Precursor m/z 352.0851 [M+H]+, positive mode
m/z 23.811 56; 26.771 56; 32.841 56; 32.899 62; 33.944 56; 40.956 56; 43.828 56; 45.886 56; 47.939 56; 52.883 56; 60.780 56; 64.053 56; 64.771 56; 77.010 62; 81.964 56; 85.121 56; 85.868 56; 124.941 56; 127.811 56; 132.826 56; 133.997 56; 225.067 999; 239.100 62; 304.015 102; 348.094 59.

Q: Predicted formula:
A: C19H14ClN3O2
Q: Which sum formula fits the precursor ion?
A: C19H15ClN3O2+
Q: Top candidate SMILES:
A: O=C(Nc1ccccc1C(=O)Nc1cccc(Cl)c1)c1ccccn1
Q: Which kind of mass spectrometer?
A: Bruker timsTOF Pro 2
Q: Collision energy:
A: stepped 20/40/60 eV
Q: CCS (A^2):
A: 254.7
